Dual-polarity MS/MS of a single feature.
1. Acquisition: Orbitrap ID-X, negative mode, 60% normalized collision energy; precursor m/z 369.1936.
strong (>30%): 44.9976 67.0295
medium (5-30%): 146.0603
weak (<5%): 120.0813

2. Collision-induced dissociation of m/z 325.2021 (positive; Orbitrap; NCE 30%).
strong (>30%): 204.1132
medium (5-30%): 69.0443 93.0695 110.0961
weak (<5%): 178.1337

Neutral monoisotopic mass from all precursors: 324.1954 from 369.1936 as [M+HCOO]-; 324.1948 from 325.2021 as [M+H]+.
Q: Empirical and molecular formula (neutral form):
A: C19H24N4O
Q: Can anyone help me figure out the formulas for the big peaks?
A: from the [M+H]+ precursor, 204.1132 C11H14N3O+, 110.0961 C7H12N+, 93.0695 C7H9+, 69.0443 C3H5N2+
Q: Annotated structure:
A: Cc1ccc(NC(=O)N2C3CCC2CC(n2cccn2)C3)cc1C
